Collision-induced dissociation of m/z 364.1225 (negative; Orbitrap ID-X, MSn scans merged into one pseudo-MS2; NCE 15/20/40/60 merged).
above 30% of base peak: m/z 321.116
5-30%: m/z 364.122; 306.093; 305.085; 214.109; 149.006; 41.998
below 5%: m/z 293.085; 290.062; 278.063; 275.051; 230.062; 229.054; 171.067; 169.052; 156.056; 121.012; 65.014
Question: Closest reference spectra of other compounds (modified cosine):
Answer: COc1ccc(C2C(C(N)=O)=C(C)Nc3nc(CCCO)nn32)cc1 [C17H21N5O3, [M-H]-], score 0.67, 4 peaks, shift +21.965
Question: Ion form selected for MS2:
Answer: [M-H]-
Question: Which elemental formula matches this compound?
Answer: C19H19N5OS
Question: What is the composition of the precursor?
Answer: C19H18N5OS-
Question: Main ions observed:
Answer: 321.116 C18H17N4S-, 305.085 C17H13N4S-, 229.054 C11H9N4S-, 149.006 C8H5OS-, 121.012 C7H5S-, 41.998 CNO-
Question: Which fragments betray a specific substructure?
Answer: 41.998 = cyanate
Question: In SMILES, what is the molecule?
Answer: c1cccc(C(Sc2nc(N(C)C)c(C#N)c(CC)c2C#N)C(N)=O)c1
